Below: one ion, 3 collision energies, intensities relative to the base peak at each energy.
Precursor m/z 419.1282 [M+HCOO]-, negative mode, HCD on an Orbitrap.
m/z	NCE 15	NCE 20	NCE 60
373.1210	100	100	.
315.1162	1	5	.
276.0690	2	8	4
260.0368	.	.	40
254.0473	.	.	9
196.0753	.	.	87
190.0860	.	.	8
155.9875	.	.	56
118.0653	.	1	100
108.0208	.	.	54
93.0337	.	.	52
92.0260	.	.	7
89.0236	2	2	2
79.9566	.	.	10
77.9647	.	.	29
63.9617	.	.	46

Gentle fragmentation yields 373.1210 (C19H21N2O4S-) as the main ion, while stronger fragmentation makes 118.0653 (C8H8N-) the main ion.
Which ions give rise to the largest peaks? 373.1210 C19H21N2O4S-; 155.9875 C6H4O3S-; 118.0653 C8H8N-; 93.0337 C6H5O-; 79.9566 O3S-; 77.9647 NO2S-; 63.9617 O2S-. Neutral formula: C19H22N2O4S. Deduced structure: CC(NS(=O)(=O)c1ccc(OCC(=O)NC2CC2)cc1)c1ccccc1.
